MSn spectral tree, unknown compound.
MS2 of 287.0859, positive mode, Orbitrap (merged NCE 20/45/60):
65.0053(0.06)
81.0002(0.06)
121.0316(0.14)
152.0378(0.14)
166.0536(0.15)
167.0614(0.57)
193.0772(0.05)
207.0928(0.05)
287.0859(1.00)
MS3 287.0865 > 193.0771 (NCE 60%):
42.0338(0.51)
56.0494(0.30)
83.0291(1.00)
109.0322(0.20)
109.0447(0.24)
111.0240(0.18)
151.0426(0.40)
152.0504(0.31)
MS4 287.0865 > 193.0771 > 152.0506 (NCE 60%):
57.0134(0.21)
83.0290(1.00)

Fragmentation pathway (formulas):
C12H16FN2O3S+ -(C2H6O2S)-> C10H10FN2O+ -(C2H3N)-> C8H7FNO+
{"adduct": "[M+H]+", "formula": "C12H15FN2O3S", "smiles": "CC(CS(C)(=O)=O)N(C)c1nc2c(F)cccc2o1"}
